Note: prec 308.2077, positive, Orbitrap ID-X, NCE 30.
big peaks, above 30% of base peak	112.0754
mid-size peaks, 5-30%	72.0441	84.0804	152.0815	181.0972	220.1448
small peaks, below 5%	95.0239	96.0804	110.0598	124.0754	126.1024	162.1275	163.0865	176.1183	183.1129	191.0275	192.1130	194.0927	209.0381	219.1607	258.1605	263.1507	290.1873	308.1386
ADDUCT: [M+H]+
NEUTRAL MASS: 307.2008
PRECURSOR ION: C15H26N5O2+
FRAGMENTS: 263.1507 C13H19N4O2+, 220.1448 C12H18N3O+, 181.0972 C9H13N2O2+, 163.0865 C9H11N2O+, 152.0815 C7H10N3O+, 112.0754 C6H10NO+, 84.0804 C5H10N+, 72.0441 C3H6NO+
NEUTRAL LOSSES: C2H7N (dimethylamine or ethylamine) to 263.1507
DIAGNOSTIC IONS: 84.0804 = tetrahydropyridinium (piperidine type)
FORMULA: C15H25N5O2
RDBE: 6
GROUPS: amide; urea; piperidine; pyrazole
SMILES: CCc1nn(C)cc1NC(=O)C1CCN(C(=O)N(C)C)CC1
